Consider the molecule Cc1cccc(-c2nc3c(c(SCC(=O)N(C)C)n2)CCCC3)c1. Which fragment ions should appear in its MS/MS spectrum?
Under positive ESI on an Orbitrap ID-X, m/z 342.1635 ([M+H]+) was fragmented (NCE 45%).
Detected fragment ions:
    72.0440, 6 C3H6NO+
    102.0368, 23 C4H8NS+
    124.1117, 6
    223.1226, 7 C15H15N2+
    237.1382, 15
    241.0790, 16 C14H13N2S+
    269.1102, 100 C16H17N2S+
    297.1055, 10 C17H17N2OS+
